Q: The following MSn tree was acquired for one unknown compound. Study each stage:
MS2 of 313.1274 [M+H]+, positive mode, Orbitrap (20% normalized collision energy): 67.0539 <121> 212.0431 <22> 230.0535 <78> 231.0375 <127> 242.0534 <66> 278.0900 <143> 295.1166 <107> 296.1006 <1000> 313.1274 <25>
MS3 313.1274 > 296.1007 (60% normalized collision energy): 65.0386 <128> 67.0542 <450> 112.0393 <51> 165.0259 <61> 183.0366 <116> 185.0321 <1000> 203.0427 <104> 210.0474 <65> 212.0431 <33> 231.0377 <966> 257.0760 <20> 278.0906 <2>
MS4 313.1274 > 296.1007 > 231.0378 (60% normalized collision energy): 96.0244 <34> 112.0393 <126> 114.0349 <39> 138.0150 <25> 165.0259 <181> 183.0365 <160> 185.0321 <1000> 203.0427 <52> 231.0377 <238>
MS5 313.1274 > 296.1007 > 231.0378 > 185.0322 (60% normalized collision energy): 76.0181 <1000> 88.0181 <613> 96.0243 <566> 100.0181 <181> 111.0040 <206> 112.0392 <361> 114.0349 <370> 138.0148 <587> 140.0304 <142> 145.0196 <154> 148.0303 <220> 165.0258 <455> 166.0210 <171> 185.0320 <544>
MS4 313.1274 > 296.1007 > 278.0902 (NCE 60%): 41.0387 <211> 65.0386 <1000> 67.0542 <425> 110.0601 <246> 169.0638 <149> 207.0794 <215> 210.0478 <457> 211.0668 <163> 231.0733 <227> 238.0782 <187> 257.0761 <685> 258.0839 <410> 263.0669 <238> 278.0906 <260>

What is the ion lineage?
C14H16F3N4O+ -(H3N)-> C14H13F3N3O+ -(H2O)-> C14H11F3N3+
Which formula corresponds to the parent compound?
C14H15F3N4O
Which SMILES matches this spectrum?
NC(CNC(=O)c1cccn2cc(C(F)(F)F)nc12)C1CC1
